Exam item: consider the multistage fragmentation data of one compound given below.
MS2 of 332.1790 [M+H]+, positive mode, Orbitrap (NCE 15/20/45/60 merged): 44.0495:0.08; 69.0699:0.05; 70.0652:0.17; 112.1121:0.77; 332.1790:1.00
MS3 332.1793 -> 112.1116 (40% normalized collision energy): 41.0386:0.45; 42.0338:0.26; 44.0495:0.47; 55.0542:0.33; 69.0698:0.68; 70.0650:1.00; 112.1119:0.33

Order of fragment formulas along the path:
C18H26N3OS+ -(C11H12N2OS)-> C7H14N+
- Molecular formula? C18H25N3OS
- Give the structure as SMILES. CC1CCN(CC(=O)Nc2sc3c(c2C#N)C(C)CCC3)CC1
- Known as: N-(3-cyano-4-methyl-4,5,6,7-tetrahydro-1-benzothien-2-yl)-2-(4-methyl-1-piperidinyl)acetamide
